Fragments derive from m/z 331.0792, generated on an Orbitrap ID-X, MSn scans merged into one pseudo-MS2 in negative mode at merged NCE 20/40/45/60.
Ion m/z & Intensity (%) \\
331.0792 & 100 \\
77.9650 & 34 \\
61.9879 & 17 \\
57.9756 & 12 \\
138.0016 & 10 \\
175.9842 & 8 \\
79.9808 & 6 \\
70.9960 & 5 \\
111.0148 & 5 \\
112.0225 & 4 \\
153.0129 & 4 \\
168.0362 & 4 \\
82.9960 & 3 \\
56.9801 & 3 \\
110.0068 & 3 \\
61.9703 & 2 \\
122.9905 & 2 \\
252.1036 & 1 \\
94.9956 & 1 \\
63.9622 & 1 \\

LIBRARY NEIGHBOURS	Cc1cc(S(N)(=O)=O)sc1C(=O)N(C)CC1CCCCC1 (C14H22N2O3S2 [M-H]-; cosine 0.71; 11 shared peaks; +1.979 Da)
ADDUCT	[M-H]-
FORMULA	C13H20N2O4S2
PRECURSOR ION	C13H19N2O4S2-
RDBE	5
GROUPS	amide; sulfonamide; thiophene
SMILES	C1(CN(C)C(=O)c2sc(S(N)(=O)=O)cc2C)CCCOC1
